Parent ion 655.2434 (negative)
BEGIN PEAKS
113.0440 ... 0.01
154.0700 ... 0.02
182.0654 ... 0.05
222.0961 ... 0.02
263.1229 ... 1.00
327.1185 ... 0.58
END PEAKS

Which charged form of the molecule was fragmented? [2M-H]-
Deduce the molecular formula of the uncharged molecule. C15H21FN2O3S
What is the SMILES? C(F)C1(C(=O)O)CCN(C(=O)c2sc(C)nc2CC(C)C)C1
Instrument: Bruker timsTOF Pro 2
Which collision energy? stepped 20/40/60 eV
Collision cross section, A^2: 249.1
